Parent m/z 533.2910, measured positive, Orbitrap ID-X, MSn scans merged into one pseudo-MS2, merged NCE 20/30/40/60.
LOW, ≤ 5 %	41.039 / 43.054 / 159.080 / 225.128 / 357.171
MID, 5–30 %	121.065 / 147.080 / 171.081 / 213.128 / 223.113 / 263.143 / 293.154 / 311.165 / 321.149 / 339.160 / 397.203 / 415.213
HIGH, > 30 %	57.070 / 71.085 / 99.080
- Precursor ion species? [M+H]+
- From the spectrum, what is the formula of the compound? C30H41FO7
- Determine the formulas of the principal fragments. 99.080 C6H11O+; 71.085 C5H11+; 57.070 C4H9+
- Any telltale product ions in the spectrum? 57.070 = butyl cation
- Assigned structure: O=C(COC(=O)CC(C)(C)C)C12OC(C)(C)OC1CC1C3CCC4=CC(=O)C=CC4(C)C3(F)C(O)CC12C
- Putative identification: Triamcinolone hexacetonide
